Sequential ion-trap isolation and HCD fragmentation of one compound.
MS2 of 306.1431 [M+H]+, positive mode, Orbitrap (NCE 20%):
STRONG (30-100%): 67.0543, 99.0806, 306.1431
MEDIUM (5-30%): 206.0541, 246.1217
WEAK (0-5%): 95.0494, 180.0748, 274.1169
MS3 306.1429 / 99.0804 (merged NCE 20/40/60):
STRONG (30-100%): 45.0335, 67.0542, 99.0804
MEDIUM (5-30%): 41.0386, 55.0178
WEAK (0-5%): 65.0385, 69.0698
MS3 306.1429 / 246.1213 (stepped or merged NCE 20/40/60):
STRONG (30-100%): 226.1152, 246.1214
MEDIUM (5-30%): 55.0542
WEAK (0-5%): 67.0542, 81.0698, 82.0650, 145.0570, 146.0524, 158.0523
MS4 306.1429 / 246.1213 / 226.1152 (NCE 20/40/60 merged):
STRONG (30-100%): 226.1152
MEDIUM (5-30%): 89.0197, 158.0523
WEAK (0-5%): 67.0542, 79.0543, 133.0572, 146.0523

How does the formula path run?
C13H19F3N3O2+, minus C7H8F3N3O gives C6H11O+
C13H19F3N3O2+, minus C2H4O2 gives C11H15F3N3+, minus FH gives C11H14F2N3+
Question: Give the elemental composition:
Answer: C13H18F3N3O2
Question: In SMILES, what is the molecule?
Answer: COCC1(C(=O)Nc2c(C)c(C(F)(F)F)nn2C)CCC1
